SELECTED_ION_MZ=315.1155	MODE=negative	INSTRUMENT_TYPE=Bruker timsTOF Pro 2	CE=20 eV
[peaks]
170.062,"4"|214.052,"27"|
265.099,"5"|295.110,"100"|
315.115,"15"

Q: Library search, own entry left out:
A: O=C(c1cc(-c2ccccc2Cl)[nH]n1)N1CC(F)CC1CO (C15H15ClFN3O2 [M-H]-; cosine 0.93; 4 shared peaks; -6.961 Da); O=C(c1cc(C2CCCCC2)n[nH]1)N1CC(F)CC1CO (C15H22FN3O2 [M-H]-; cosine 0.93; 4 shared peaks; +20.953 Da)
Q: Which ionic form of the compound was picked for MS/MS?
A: [M-H]-
Q: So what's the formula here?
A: C17H17FN2O3
Q: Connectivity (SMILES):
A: O=C(c1ccc(-c2ccccc2)[nH]c1=O)N1CC(F)CC1CO
Q: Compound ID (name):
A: 3-[(2S,4S)-4-fluoro-2-(hydroxymethyl)pyrrolidine-1-carbonyl]-6-phenyl-1,2-dihydropyridin-2-one
